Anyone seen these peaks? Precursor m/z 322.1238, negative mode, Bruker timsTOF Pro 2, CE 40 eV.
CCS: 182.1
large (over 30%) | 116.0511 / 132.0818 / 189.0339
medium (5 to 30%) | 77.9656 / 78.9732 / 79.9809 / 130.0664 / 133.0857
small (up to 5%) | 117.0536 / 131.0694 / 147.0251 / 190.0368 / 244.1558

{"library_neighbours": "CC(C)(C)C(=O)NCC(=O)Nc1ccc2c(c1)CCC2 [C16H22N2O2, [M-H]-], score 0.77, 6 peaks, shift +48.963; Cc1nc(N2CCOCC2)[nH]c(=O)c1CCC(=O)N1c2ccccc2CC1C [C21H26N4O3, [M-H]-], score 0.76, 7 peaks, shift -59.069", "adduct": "[M-H]-", "formula": "C15H21N3O3S", "fragments": "189.0339 C6H9N2O3S-; 132.0818 C9H10N-; 116.0511 C8H6N-", "smiles": "CC1Cc2ccccc2N1C(=O)C1CCN(S(N)(=O)=O)CC1"}
